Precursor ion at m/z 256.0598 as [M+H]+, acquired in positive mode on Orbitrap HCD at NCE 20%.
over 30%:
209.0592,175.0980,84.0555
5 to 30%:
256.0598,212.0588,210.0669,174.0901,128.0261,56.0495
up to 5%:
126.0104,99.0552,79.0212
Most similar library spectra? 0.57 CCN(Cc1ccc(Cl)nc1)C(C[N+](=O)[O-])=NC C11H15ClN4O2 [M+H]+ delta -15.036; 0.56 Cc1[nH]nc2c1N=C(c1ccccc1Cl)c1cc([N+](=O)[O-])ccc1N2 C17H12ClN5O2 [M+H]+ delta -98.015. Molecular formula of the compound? C9H10ClN5O2. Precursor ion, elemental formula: C9H11ClN5O2+. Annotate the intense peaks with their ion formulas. 210.0669 C9H11ClN4+; 209.0592 C9H10ClN4+; 175.0980 C9H11N4+; 174.0901 C9H10N4+; 128.0261 C6H7ClN+; 126.0104 C6H5ClN+; 84.0555 C3H6N3+; 56.0495 C3H6N+. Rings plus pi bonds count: 7. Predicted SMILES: O=[N+]([O-])NC1=NCCN1Cc1ccc(Cl)nc1. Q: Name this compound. Imidacloprid.
